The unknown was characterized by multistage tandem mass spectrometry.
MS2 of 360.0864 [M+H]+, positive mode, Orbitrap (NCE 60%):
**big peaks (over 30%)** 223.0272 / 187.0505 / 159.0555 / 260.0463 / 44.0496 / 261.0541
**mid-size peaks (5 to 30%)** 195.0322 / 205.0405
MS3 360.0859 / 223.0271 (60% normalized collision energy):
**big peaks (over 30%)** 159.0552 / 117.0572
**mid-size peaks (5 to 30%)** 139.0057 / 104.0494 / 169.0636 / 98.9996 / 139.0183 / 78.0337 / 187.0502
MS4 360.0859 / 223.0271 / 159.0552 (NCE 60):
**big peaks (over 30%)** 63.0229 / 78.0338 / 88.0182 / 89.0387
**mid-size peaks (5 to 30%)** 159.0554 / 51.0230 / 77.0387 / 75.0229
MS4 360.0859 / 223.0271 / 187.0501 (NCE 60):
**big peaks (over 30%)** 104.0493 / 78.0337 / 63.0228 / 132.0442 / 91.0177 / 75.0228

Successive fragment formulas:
C16H15ClN5O3+, minus C6H7N3O gives C10H8ClN2O2+, minus CHClO gives C9H7N2O+
C16H15ClN5O3+, minus C6H7N3O gives C10H8ClN2O2+, minus ClH gives C10H7N2O2+
{"formula": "C16H14ClN5O3", "smiles": "NC(=O)c1ccc(NC(=O)c2ccc(Cl)c(N3CCNC3=O)c2)cn1"}
